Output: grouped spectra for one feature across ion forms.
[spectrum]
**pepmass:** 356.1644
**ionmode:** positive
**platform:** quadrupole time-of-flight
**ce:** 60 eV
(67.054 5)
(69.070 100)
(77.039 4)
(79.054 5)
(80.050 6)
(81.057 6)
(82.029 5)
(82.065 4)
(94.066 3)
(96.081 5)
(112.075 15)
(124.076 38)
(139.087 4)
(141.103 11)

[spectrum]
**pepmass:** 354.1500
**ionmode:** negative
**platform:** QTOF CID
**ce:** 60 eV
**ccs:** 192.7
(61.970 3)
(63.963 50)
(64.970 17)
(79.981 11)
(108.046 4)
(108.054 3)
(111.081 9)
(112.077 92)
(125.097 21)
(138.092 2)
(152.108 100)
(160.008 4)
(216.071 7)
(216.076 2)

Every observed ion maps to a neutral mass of 355.1571 from 356.1644 as [M+H]+, 355.1573 from 354.1500 as [M-H]-.
What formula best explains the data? C16H25N3O4S. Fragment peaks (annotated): from the [M-H]- precursor, 152.108 C9H14NO-, 125.097 C8H13O-, 112.077 C6H10NO-, 64.970 HO2S-, 63.963 O2S-. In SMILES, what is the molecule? CC(C)c1cc(CNS(=O)(=O)C2CN(C(=O)C3CCCC3)C2)on1.
